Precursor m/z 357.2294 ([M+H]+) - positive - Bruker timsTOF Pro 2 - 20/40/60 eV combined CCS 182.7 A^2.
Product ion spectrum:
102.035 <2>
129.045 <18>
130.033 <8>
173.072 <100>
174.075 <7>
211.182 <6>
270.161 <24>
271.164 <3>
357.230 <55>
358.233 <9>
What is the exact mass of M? 356.2212. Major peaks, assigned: 270.161 C16H20N3O+; 211.182 C12H23N2O+; 173.072 C10H9N2O+; 129.045 C8H5N2+. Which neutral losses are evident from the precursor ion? C4H9NO (morpholine) to 270.161. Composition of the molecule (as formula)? C20H28N4O2. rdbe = 9. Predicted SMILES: O=c1c2ccccc2ncn1CCN1CCCCC1CN1CCOCC1.
